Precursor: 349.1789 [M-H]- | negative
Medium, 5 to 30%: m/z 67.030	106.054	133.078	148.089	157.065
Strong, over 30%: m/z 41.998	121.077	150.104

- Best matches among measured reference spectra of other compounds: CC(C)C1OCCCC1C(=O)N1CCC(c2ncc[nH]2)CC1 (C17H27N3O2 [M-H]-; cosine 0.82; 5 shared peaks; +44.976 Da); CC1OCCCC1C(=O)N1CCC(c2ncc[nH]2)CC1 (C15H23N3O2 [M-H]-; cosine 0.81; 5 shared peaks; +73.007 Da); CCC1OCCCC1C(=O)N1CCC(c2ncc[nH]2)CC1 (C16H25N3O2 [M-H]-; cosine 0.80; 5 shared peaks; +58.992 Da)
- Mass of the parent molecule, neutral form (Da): 350.1855
- What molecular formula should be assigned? C19H22N6O
- Annotate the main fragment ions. 150.104 C8H12N3-; 121.077 C7H9N2-; 41.998 CNO-
- Which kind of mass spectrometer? Orbitrap ID-X
- Collision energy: 60% (normalized)
